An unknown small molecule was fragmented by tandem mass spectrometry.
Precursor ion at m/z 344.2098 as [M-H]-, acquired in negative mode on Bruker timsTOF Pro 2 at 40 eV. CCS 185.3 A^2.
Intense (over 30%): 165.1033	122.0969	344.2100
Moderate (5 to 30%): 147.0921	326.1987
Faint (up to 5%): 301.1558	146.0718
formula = C18H27N5O2
smiles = CC(C)Cc1c[nH]c(C(=O)NCC2CC(c3nncn3C)CC2O)c1
